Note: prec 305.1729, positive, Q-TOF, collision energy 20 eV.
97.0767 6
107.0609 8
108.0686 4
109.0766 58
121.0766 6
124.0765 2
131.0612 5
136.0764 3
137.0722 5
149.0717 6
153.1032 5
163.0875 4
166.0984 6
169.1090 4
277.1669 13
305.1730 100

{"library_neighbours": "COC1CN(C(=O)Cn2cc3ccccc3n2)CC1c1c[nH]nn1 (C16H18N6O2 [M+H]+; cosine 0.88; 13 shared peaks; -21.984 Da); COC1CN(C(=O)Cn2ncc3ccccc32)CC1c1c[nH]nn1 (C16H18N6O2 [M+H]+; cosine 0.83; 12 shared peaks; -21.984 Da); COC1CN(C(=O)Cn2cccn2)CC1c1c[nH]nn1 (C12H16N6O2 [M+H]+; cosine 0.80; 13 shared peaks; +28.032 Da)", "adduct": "[M+H]+", "candidate_formulas": "C13H24F4O3 (-1.8 ppm), C12H25N4O3P (-2.6 ppm), C14H20N6O2 (+2.8 ppm), C8H22F2N6O4 (-4.7 ppm), C11H21F5N4 (-9.9 ppm); 24 CHNOPSFCl formulas within 10 ppm", "formula": "C14H20N6O2", "fragments": "166.0984 C8H12N3O+; 149.0717 C8H9N2O+; 137.0722 C7H9N2O+; 121.0766 C7H9N2+; 109.0766 C6H9N2+; 108.0686 C6H8N2+; 107.0609 C6H7N2+; 97.0767 C5H9N2+", "smiles": "COC1CN(C(=O)Cn2nc(C)cc2C)CC1c1c[nH]nn1"}
